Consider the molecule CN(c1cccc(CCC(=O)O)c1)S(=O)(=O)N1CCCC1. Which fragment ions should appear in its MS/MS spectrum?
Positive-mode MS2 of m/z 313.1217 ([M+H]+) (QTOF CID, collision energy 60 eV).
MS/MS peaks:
77.0390 / 29%; 90.0469 / 38%; 91.0546 / 83%; 104.0579 / 23%; 108.0811 / 24%; 109.0527 / 26%; 117.0576 / 37%; 118.0654 / 87%; 119.0730 / 100%; 132.0810 / 46%; 134.0967 / 93%; 160.0761 / 79%
CCS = 162.9
